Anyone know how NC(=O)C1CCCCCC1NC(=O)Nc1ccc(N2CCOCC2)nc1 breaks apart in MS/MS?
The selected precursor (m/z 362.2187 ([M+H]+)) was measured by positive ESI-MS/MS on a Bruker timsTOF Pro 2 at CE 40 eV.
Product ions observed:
(95.086,114) (97.102,26) (123.081,82) (136.087,23) (140.108,261) (162.067,351) (180.114,130) (206.093,999)
Ion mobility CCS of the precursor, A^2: 196.2
